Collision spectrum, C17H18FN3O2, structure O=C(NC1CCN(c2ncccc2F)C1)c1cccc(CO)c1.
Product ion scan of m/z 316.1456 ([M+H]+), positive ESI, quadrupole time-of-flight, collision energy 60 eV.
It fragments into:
strong (>30%): 89.0393
medium (5-30%): 77.0394 96.0249 [C5H3FN+] 107.0497 125.0523 [C6H6FN2+] 135.0445 [C8H7O2+]
weak (<5%): 150.0593 [C8H7FN2+]
